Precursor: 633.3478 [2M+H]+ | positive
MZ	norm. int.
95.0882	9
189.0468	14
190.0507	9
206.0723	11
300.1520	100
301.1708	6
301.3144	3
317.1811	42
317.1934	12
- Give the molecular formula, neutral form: C17H21FN4O
- What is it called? 1-{1-[3-fluoro-4-(1H-pyrazol-1-yl)benzoyl]-3-methylpiperidin-2-yl}methanamine
- Which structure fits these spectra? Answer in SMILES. CC1CCCN(C(=O)c2ccc(-n3cccn3)c(F)c2)C1CN
- Instrument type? Bruker timsTOF Pro 2
- Which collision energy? 60 eV
- Collision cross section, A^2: 244.3
